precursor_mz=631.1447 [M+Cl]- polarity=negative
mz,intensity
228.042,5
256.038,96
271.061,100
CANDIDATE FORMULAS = C28H27F3N8S2 (+0.1 ppm), C16H32Cl2F6N10OS (-1.6 ppm), C27H32O15 (+2.0 ppm), C22H39Cl2FN2O9S (+2.6 ppm), C15H31F6N8O6PS (+4.0 ppm); 428 CHNOPSFCl formulas within 5 ppm
FORMULA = C27H32O15
PRECURSOR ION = C27H32ClO15-
FRAGMENTS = 271.061 C15H11O5-, 256.038 C14H8O5-, 228.042 C13H8O4-
RDBE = 12
NP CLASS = Polyketides; Xanthones
SMILES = COc1cc(OC2OC(COC3OC(CO)C(O)C(O)C3O)C(O)C(O)C2O)c2c(c1)cc(O)c1c(=O)cc(C)oc12
NAME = Isorubrofusarin-6-O-|A-gentiobioside
REPORTED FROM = Senna tora, Senna obtusifolia
INSTRUMENT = Orbitrap ID-X
COLLISION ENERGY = NCE 60%
